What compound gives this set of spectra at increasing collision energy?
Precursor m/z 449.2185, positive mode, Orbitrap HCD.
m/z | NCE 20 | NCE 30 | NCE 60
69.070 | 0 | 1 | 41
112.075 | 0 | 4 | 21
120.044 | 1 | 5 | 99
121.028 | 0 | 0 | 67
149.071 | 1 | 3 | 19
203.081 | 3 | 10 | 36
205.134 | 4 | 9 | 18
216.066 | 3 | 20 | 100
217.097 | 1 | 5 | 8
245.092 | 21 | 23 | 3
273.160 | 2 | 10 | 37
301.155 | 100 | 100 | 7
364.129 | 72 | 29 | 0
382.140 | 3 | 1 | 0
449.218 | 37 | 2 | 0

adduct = [M+H]+
fragments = 364.129 C20H18N3O4+, 273.160 C16H21N2O2+, 245.092 C13H13N2O3+, 216.066 C12H10NO3+, 205.134 C12H17N2O+, 203.081 C11H11N2O2+, 149.071 C8H9N2O+, 120.044 C7H6NO+
formula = C25H28N4O4
smiles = COc1ccccc1-c1noc(CCCC(=O)Nc2ccc(C(=O)N3CCCCC3)cc2)n1
